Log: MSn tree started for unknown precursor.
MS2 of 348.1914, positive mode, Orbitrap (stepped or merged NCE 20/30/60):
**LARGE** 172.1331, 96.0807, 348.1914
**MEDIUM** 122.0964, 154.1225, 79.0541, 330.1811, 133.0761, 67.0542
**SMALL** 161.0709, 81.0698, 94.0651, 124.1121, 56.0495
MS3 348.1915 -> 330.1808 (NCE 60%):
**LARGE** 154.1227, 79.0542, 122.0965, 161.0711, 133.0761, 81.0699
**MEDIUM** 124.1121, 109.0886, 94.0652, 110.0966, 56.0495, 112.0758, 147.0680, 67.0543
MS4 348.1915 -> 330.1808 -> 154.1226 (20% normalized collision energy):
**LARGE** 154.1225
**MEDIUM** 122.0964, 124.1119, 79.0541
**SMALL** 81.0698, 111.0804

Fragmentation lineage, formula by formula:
C18H26N3O4+ -(H2O)-> C18H24N3O3+ -(C9H8N2O2)-> C9H16NO+
ADDUCT: [M+H]+
FORMULA: C18H25N3O4
SMILES: COCC1(O)CCN(C(C)C(=O)N2CC(=O)Nc3ccccc32)CC1
